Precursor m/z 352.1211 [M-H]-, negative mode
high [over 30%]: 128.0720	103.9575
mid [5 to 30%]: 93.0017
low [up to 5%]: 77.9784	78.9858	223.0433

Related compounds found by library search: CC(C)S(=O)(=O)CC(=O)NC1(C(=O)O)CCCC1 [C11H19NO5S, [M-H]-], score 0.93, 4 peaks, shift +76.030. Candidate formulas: C17H23NO5S (-3.7 ppm), C12H22Cl2FN7 (-4.0 ppm), C11H21F2N7S2 (+4.5 ppm), C12H20F5NO5 (+6.3 ppm), C15H28ClNO2S2 (+9.6 ppm); 68 CHNOPSFCl formulas within 10 ppm. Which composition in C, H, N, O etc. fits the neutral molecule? C17H23NO5S. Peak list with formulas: 128.0720 C6H10NO2-, 103.9575 C2O3S-, 93.0017 C2H5O2S-. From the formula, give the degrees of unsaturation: 7. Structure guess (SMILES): OC(=O)C1(C)CCN(C(=O)CS(=O)(=O)CCCc2ccccc2)C1. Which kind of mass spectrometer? Bruker timsTOF Pro 2. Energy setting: 60 eV. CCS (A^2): 179.3.
